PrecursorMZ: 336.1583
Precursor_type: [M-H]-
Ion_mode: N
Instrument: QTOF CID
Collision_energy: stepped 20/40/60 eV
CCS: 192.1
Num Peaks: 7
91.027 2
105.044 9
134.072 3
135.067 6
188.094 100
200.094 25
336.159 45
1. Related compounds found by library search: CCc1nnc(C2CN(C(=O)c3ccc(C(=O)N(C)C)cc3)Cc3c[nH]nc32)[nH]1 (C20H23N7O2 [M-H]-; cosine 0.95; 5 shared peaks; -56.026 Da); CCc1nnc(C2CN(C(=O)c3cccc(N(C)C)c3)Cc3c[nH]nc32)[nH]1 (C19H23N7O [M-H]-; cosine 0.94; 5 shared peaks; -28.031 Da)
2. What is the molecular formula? C17H19N7O
3. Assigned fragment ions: 200.094 C10H10N5-, 188.094 C9H10N5-, 135.067 C6H7N4-, 134.072 C7H8N3-, 105.044 C6H5N2-
4. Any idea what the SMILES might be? O=C(c1ccc(C)nc1)N1Cc2c[nH]nc2C(c2nnc(CC)[nH]2)C1
5. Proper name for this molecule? 5-[7-(5-ethyl-4H-1,2,4-triazol-3-yl)-2H,4H,5H,6H,7H-pyrazolo[4,3-c]pyridine-5-carbonyl]-2-methylpyridine
